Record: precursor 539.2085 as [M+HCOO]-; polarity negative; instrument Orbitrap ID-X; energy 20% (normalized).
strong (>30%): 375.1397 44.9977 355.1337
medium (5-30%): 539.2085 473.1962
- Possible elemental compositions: C26H32F2O7 (-2.7 ppm), C18H34ClF3N4O6 (-3.2 ppm), C19H41Cl2FN4OS2 (+4.1 ppm), C16H29F2N10O4P (+4.9 ppm); 152 CHNOPSFCl formulas within 5 ppm
- Which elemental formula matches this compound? C26H32F2O7
- Which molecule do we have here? fluocinonide
- Structure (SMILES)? O(CC(=O)C12OC(C)(C)OC1CC1C3CC(F)C4=CC(=O)C=CC4(C)C3(F)C(O)CC12C)C(C)=O
